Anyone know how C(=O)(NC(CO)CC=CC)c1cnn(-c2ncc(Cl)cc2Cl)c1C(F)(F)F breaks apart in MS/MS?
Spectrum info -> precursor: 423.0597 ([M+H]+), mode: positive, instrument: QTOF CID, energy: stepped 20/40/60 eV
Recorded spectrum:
+++ (over 30%)	307.961 [C10H3Cl2F3N3O+]	145.957	423.060 [C16H16Cl2F3N4O2+]
++ (5 to 30%)	212.963	287.955	405.050 [C16H14Cl2F3N4O+]	324.987 [C10H6Cl2F3N4O+]	279.966 [C9H3Cl2F3N3+]
+ (up to 5%)	98.097 [C6H12N+]	264.967	109.980	366.998 [C12H8Cl2F3N4O2+]
